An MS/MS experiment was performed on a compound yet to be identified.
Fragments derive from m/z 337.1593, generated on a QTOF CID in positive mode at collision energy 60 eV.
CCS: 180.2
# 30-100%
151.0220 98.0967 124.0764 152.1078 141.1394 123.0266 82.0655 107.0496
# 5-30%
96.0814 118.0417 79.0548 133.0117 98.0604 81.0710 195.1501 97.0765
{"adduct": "[M+H]+", "formula": "C17H24N2O3S", "name": "1-[4-(2,3-dihydro-1,4-benzoxathiine-2-carbonyl)piperazin-1-yl]-2-methylpropan-2-ol", "smiles": "CC(C)(O)CN1CCN(C(=O)C2CSc3ccccc3O2)CC1"}
